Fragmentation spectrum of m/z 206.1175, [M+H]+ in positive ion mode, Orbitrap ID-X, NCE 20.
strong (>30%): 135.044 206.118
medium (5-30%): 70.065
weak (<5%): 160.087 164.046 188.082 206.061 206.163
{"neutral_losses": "C4H9N (pyrrolidine) to 135.044", "formula": "C12H15NO2", "smiles": "O=C(O)c1cccc(CN2CCCC2)c1"}
